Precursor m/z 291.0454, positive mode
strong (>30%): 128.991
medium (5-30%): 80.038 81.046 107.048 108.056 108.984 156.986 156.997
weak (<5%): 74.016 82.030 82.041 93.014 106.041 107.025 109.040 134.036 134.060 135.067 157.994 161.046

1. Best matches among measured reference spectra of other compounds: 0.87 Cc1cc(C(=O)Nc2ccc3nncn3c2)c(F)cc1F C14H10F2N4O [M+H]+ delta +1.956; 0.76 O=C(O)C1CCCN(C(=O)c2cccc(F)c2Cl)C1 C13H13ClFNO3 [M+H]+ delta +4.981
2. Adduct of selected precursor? [M+H]+
3. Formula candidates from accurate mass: C7H16Cl2N4O2S (+3.5 ppm), C6H10F3N4O4P (-3.6 ppm), C13H8ClFN4O (+3.6 ppm), C12H12ClFO5 (+8.3 ppm); 62 CHNOPSFCl formulas within 10 ppm
4. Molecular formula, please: C13H8ClFN4O
5. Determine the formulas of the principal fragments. 156.986 C7H3ClFO+; 128.991 C6H3ClF+; 108.984 C6H2Cl+
6. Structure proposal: Clc1cc(C(=O)Nc2ccc3nncn3c2)ccc1F
7. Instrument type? Bruker timsTOF Pro 2
8. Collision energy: 60 eV
9. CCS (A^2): 168.3
